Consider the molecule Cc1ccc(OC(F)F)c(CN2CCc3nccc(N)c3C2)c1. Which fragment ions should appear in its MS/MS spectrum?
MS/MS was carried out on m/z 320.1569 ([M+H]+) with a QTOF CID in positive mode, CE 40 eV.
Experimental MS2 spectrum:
- HIGH (>30%): 121.077
- MID (5-30%): 94.065, 123.061
- LOW (<5%): 133.076, 171.062
